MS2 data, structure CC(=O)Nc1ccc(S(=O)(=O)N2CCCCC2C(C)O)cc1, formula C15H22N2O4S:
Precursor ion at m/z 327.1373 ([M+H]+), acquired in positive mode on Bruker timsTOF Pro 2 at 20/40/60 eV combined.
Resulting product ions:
Dominant, over 30%:
108.045 112.113 [C7H14N+] 134.061 [C8H8NO+] 198.023 [C8H8NO3S+] 309.127 [C15H21N2O3S+]
Intermediate, 5 to 30%:
65.039 [C5H5+] 84.081 [C5H10N+] 92.050 [C6H6N+] 93.034 [C6H5O+] 120.081 136.077 [C8H10NO+] 156.012 [C6H6NO2S+] 162.092 327.137 [C15H23N2O4S+]
Minor, up to 5%:
80.050 [C5H6N+] 95.086 [C7H11+] 106.066 [C7H8N+] 110.097 [C7H12N+] 150.055 311.124
CCS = 173.7
